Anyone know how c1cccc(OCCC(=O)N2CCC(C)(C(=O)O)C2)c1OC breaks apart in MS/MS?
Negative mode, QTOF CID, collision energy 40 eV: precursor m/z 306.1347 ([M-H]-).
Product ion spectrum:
# HIGH [above 30% of base peak]
108.0214
# MID [5-30%]
123.0446; 138.0916
# LOW [below 5%]
70.0295; 182.0799
CCS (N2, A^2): 187.1
